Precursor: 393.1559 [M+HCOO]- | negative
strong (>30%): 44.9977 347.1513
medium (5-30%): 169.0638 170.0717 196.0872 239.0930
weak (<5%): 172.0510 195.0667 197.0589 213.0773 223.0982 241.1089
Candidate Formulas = C10H26FN4O6P (+0.9 ppm), C17H26F2O3S (+1.8 ppm), C16H25FO7 (-2.1 ppm), C20H20N4O2 (-2.7 ppm), C11H22FN8O2P (-3.0 ppm); 32 CHNOPSFCl formulas within 5 ppm
Formula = C20H20N4O2
Precursor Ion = C21H21N4O4-
Fragments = 347.1513 C20H19N4O2-; 239.0930 C13H11N4O-; 170.0717 C10H8N3-; 169.0638 C10H7N3-
Groups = amide, alcohol, aniline nitrogen, benzene ring, pyrimidine
Smiles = CC(NC(=O)c1ccc(Nc2ncccn2)cc1)C(O)c1ccccc1
Instrument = Orbitrap ID-X
Collision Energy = stepped or merged NCE 15/20/60
